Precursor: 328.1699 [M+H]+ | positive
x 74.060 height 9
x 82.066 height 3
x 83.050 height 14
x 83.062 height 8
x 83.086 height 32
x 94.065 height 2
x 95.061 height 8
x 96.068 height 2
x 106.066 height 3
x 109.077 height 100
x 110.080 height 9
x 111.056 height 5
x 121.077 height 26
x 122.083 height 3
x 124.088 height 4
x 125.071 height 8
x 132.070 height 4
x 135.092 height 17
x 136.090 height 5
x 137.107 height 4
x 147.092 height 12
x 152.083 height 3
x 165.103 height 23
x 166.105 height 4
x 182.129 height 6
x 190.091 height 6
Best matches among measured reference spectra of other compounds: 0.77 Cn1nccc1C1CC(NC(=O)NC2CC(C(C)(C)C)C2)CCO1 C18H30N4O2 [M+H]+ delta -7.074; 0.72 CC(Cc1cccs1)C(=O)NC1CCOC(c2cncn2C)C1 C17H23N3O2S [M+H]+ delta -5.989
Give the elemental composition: C15H25N3O3S
Formula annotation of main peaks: 165.103 C9H13N2O+; 135.092 C8H11N2+; 121.077 C7H9N2+; 109.077 C6H9N2+; 83.086 C6H11+
Total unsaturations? 5
Name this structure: 1-cyclopentyl-N-[2-(1-methyl-1H-pyrazol-5-yl)oxan-4-yl]methanesulfonamide
Resolved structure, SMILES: Cn1nccc1C1CC(NS(=O)(=O)CC2CCCC2)CCO1
Which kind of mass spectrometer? Bruker timsTOF Pro 2
Energy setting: 40 eV
CCS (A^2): 180.5
